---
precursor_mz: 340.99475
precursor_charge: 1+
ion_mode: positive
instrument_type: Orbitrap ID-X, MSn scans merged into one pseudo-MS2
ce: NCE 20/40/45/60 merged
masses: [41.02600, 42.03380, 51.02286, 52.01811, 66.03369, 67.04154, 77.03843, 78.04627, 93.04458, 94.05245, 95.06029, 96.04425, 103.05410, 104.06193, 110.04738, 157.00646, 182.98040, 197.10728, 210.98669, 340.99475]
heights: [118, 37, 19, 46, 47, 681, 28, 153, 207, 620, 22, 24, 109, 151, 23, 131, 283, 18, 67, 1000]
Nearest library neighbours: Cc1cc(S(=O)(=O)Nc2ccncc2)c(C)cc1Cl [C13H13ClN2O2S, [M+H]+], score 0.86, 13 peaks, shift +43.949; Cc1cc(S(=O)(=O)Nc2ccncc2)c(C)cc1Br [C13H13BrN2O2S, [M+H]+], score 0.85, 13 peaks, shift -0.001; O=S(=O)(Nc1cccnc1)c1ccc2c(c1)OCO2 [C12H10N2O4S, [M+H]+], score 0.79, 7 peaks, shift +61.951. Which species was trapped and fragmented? [M+H]+. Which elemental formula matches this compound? C13H13BrN2O2S. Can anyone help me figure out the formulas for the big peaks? 182.98040 C8H8Br+; 157.00646 C5H5N2O2S+; 104.06193 C8H8+; 94.05245 C5H6N2+; 93.04458 C5H5N2+. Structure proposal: c1cc(NS(=O)(=O)c2cc(C)c(C)cc2Br)ccn1. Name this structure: 2-bromo-4,5-dimethyl-N-(4-pyridinyl)benzenesulfonamide.
